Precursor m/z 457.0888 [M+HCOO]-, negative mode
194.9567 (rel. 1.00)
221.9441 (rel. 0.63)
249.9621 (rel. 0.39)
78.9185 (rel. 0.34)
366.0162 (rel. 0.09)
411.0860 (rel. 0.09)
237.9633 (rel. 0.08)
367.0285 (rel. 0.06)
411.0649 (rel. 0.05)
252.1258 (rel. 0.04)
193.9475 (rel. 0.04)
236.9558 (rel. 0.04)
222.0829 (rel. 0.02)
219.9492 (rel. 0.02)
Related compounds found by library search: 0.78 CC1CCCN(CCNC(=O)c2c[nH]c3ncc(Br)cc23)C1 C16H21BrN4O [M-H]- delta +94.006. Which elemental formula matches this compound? C20H21BrN4O. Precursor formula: C21H22BrN4O3-. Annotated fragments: 411.0860 C20H20BrN4O-; 249.9621 C9H5BrN3O-; 237.9633 C8H5BrN3O-; 221.9441 C8H3BrN2O-; 194.9567 C7H4BrN2-; 78.9185 Br-. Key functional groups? amide; tertiary amine; benzene ring; pyridine; aryl bromide. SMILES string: c1cccc2c1CC(CNC(=O)c1c[nH]c3ncc(Br)cc13)(N(C)C)C2. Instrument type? Bruker timsTOF Pro 2. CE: 60 eV. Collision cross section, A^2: 205.5.
